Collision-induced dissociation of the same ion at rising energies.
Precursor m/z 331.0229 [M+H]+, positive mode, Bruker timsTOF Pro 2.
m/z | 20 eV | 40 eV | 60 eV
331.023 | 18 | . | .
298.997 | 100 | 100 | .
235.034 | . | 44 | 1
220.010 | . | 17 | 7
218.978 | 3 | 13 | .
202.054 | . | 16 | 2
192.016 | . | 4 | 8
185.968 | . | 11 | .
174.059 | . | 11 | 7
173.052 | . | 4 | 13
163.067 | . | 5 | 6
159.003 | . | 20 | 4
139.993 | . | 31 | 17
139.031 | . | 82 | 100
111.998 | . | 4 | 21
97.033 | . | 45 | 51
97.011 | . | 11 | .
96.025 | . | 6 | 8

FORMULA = C12H11FN2O4S2
SMILES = COC(=O)c1scc(C)c1S(=O)(=O)Nc1ccncc1F
